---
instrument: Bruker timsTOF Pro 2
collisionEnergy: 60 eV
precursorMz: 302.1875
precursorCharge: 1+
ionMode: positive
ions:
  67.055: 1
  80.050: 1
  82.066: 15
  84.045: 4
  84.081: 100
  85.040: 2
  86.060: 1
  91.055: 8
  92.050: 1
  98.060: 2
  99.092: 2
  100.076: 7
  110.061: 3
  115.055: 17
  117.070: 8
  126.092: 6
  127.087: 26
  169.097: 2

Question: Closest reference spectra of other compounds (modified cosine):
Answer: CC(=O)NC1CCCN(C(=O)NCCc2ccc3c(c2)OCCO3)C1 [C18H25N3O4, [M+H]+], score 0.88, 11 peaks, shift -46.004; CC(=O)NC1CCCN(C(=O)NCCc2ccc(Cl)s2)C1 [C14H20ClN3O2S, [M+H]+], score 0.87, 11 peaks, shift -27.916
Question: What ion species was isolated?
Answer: [M+H]+
Question: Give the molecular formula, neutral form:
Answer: C17H23N3O2
Question: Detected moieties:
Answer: amide; urea; benzene ring; piperidine
Question: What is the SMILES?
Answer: C(=O)(NC1CC1c1ccccc1)N1CCCC(NC(C)=O)C1
